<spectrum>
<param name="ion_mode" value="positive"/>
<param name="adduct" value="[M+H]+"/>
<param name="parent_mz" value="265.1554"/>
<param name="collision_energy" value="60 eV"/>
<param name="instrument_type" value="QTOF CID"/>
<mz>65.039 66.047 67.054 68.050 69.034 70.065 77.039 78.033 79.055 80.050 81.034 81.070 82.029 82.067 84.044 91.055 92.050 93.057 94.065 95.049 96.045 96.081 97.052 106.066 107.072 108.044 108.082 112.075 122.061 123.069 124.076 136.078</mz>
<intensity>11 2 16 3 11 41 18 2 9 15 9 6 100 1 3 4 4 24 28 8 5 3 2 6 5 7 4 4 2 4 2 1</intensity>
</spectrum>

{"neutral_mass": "264.1474", "precursor_ion": "C14H21N2O3+", "fragments": "94.065 C6H8N+; 93.057 C6H7N+; 82.029 C4H4NO+; 80.050 C5H6N+; 77.039 C6H5+; 70.065 C4H8N+; 67.054 C5H7+; 65.039 C5H5+", "diagnostic_ions": "70.065 = pyrrolinium (proline/pyrrolidine immonium)", "formula": "C14H20N2O3", "rdbe": "6", "groups": "amide, pyrrolidine", "smiles": "Cc1cc(C2CCCN2C(=O)C2CCOC2C)on1"}
